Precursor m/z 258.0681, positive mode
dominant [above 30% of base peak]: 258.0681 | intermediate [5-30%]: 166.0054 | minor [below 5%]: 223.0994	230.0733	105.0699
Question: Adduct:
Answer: [M+H]+
Question: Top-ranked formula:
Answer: C15H12ClNO
Question: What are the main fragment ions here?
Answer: 223.0994 C15H13NO+; 166.0054 C8H5ClNO+
Question: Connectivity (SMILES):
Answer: Cc1ccc(C2=Nc3ccc(Cl)cc3OC2)cc1
Question: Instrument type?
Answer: Orbitrap ID-X
Question: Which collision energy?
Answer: NCE 20%
